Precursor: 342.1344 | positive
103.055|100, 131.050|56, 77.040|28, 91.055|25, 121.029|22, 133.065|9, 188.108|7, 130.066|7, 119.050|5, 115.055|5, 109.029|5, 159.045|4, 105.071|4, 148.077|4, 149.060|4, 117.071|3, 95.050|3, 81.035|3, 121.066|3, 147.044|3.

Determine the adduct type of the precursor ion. [M+H]+. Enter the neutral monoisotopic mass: 341.1263. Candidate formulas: C19H19NO5 (+2.3 ppm), C9H18ClF2N9O (-5.8 ppm), C20H20FNOS (+6.3 ppm), C12H21F6NOS (+6.8 ppm); 57 CHNOPSFCl formulas within 10 ppm. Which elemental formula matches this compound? C19H19NO5. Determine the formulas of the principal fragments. 188.108 C12H14NO+, 133.065 C9H9O+, 131.050 C9H7O+, 130.066 C9H8N+, 121.029 C7H5O2+, 103.055 C8H7+, 91.055 C7H7+, 77.040 C6H5+. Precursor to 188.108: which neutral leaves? C7H6O4. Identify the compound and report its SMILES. O=C(CCc1ccccc1C(=O)O)NCC1COc2ccccc2O1. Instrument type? Bruker timsTOF Pro 2. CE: 60 eV. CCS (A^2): 175.3.
